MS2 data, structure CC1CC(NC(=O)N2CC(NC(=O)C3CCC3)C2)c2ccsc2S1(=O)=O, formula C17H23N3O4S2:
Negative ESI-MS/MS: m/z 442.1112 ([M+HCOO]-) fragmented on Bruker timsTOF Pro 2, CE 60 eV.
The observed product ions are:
82.9953|68
96.0442|7
97.0649|8
98.0605|12
107.9912|2
110.0065|2
124.0764|100
152.0538|4
153.1034|23
Collision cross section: 203.1
